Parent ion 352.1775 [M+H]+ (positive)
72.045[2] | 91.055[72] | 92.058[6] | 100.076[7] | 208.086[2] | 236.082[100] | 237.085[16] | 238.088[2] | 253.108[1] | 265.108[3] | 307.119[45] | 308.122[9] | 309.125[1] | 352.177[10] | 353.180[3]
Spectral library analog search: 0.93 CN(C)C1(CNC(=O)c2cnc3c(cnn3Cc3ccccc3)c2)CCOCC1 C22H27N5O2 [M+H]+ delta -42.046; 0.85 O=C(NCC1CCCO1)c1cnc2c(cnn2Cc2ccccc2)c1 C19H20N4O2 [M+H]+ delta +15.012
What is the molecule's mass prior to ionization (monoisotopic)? 351.1695
Provide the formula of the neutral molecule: C19H21N5O2
Which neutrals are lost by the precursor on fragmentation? C2H7N (dimethylamine or ethylamine) to 307.119
Which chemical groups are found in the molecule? amide, benzene ring, pyridine, pyrazole
Any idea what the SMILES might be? CN(C)C(=O)CCNC(=O)c1cnc2c(cnn2Cc2ccccc2)c1
Instrument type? Bruker timsTOF Pro 2
Energy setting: 20/40/60 eV combined
Collision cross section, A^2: 195.2
